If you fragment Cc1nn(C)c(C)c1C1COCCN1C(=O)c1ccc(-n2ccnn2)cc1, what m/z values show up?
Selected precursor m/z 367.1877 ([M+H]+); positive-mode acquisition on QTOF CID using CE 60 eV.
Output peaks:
strong (>30%): 116.050 144.045 89.039 104.026
medium (5-30%): 75.024 147.068 123.092 76.031 153.103 109.077
CCS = 193.8
